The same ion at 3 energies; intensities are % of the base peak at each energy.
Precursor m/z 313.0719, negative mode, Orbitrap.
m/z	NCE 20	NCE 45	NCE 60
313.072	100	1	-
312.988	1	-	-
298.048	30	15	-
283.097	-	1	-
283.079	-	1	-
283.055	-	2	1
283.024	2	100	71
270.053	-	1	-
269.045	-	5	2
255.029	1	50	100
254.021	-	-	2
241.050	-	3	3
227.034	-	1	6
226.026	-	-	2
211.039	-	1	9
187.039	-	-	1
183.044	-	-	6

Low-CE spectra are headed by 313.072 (C17H13O6-); high-CE spectra are headed by 255.029 (C14H7O5-).
{"adduct": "[M-H]-", "fragments": "298.048 C16H10O6-, 283.024 C15H7O6-, 255.029 C14H7O5-", "formula": "C17H14O6", "smiles": "COc1ccc(-c2oc3cc(O)cc(O)c3c(=O)c2OC)cc1", "name": "Ermanin"}
